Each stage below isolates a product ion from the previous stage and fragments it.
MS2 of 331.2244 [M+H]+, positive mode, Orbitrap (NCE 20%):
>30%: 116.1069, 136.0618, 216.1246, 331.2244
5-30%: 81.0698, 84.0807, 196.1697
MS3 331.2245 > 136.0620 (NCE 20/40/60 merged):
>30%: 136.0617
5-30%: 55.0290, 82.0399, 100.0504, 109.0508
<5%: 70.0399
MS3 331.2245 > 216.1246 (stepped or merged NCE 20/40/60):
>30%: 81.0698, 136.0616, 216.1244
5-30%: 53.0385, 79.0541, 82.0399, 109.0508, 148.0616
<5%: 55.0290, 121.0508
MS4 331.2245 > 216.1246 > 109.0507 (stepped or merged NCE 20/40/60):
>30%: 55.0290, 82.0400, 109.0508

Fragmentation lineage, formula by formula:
C17H27N6O+ -(C12H21NO)-> C5H6N5+
C17H27N6O+ -(C6H13NO)-> C11H14N5+
Formula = C17H26N6O
Smiles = COC1CCN(C2(CNc3cncc4ncnn34)CCCC2)CC1
